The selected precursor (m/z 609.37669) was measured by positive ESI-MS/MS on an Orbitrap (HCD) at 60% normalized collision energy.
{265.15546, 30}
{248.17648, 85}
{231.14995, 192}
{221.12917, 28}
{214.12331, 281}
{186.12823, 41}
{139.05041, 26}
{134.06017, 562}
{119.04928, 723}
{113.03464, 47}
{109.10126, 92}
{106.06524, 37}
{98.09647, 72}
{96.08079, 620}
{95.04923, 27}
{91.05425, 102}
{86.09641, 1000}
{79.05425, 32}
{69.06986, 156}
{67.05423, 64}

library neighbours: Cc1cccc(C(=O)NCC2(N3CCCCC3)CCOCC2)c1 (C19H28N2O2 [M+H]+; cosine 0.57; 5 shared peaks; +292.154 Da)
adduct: [M+H]+
candidate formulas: C32H56Cl2F2N2O2 (+1.2 ppm), C33H48N6O5 (+1.3 ppm), C25H50ClF5N8O (-3.6 ppm), C28H54F2N6O2S2 (-3.9 ppm), C34H57O5PS (+4.9 ppm); 141 CHNOPSFCl formulas within 5 ppm
formula: C33H48N6O5
fragments: 214.12331 C14H16NO+, 134.06017 C8H8NO+, 119.04928 C8H7O+, 96.08079 C6H10N+, 86.09641 C5H12N+
smiles: CCC(C)C(NC(=O)C(CC1CCCCC1)NC(=O)c1ccno1)C(=O)NCc1cccc(C(=O)N2CCC(CN)CC2)c1
